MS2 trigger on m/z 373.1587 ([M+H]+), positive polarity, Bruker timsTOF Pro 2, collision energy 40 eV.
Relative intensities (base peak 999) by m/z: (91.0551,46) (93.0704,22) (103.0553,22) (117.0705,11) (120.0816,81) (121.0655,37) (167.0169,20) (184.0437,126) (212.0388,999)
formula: C20H24N2O3S
smiles: Cc1cc(S(N)(=O)=O)cc(C(=O)N2CCCCC2c2ccccc2)c1C
